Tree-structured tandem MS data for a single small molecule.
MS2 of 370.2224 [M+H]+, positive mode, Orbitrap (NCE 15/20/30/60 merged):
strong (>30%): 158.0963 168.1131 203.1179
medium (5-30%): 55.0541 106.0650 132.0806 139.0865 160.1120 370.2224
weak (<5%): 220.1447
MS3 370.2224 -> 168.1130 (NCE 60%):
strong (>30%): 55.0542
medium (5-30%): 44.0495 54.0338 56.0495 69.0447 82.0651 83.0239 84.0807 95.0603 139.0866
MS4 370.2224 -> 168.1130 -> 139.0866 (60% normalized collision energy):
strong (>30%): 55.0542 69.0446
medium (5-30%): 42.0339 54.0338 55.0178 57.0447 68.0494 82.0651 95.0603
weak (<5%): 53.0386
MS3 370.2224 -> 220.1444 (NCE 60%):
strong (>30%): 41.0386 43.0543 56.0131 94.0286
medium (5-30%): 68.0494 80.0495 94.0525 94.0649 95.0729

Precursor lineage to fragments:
C20H28N5O2+ -(C12H14N2O)-> C8H14N3O+ -(CH3N)-> C7H11N2O+
C20H28N5O2+ -(C8H10N2O)-> C12H18N3O+
Elemental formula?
C20H27N5O2
Structure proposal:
N1(C(=O)NCC2CCN(c3ccccc3)C2)CCCC(c2nc(C)no2)C1
